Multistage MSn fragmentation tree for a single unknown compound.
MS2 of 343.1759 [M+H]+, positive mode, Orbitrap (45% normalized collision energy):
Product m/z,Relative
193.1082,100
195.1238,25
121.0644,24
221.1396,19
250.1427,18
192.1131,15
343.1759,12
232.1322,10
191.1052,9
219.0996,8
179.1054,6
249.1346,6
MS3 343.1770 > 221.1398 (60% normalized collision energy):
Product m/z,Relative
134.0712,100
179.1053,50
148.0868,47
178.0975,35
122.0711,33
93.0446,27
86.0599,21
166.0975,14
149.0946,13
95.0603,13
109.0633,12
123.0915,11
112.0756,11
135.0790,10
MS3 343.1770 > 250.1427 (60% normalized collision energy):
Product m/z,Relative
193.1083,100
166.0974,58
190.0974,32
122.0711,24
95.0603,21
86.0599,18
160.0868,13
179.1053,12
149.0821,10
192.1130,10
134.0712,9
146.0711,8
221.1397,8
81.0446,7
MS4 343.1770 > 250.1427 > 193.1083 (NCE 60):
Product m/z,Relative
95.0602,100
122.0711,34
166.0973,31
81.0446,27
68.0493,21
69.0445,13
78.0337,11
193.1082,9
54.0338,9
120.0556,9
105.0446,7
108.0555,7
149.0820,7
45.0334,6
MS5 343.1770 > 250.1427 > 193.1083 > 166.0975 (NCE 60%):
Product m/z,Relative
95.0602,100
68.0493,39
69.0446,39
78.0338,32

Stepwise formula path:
C18H23N4O3+ -(C7H6O2)-> C11H17N4O+
Best-fit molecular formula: C18H22N4O3
Putative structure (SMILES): CC(Oc1ccccc1)C(=O)NCc1nccc(N2CCOCC2)n1
